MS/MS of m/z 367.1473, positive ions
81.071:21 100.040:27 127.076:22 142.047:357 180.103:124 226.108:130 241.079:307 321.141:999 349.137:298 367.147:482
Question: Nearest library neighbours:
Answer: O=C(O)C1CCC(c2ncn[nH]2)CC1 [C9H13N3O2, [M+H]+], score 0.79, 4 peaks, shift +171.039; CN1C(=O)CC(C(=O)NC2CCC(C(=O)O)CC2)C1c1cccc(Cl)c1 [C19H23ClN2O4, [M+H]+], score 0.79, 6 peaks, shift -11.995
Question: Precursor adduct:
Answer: [M+H]+
Question: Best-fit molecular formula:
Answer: C18H20F2N2O4
Question: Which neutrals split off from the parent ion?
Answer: CH2O2 (formic acid (or H2O + CO)) to 321.141
Question: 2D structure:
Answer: O=C(O)C1CCC(NC(=O)C2CC(=O)N(c3ccc(F)cc3F)C2)CC1
Question: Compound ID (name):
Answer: 4-[1-(2,4-difluorophenyl)-5-oxopyrrolidine-3-amido]cyclohexane-1-carboxylic acid
Question: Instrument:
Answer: Bruker timsTOF Pro 2
Question: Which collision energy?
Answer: 20 eV
Question: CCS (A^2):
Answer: 193.1
